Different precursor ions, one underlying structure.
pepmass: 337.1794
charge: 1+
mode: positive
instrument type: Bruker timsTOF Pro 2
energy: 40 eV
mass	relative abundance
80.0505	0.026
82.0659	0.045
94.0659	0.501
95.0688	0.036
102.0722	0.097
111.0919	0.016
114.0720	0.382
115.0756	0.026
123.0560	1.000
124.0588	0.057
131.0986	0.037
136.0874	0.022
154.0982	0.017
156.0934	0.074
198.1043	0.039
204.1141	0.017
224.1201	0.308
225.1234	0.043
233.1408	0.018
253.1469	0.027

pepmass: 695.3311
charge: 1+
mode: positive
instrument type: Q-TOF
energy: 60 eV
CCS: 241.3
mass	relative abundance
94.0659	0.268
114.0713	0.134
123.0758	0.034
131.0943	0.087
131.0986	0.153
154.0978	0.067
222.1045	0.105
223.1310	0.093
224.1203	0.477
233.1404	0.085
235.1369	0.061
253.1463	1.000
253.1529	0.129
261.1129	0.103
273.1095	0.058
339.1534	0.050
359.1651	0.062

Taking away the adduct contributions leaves 336.1721 from 337.1794 as [M+H]+; 336.1709 from 695.3311 as [2M+Na]+.
Formula: C15H21FN6O2
Fragments: from the [2M+Na]+ precursor, 273.1095 C12H13N6O2+, 253.1463 C12H18FN4O+, 154.0978 C7H12N3O+, 131.0986 C6H12FN2+, 114.0713 C6H9FN+
Smiles: o1nc(CN2CC(F)CC2CNC(=O)c2cc(CC)n[nH]2)nc1C
